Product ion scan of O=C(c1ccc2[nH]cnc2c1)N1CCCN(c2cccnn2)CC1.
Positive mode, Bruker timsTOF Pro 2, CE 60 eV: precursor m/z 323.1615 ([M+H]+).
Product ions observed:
strong (>30%): 117.046 [C7H5N2+] 145.040 [C8H5N2O+]
medium (5-30%): 90.035 145.053 [C7H5N4+]
weak (<5%): 108.057 [C5H6N3+] 136.088 [C7H10N3+]
